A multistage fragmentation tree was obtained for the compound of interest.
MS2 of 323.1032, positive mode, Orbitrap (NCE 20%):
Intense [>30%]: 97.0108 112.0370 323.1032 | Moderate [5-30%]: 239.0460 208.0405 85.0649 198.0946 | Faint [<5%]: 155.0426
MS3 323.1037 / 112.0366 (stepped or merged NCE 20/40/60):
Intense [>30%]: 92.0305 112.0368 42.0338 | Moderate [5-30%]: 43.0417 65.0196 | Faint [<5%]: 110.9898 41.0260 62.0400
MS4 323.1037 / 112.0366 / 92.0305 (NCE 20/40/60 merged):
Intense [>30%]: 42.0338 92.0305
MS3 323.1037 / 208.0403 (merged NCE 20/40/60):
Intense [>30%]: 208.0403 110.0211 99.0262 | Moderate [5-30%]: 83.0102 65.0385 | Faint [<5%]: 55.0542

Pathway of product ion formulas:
C13H18F3N2O2S+, minus C10H13NO2S gives C3H5F3N+, minus FH gives C3H4F2N+
1. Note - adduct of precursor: [M+H]+
2. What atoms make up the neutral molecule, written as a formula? C13H17F3N2O2S
3. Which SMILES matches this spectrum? C1COCCC1NC(=O)N(Cc1ccsc1)CC(F)(F)F
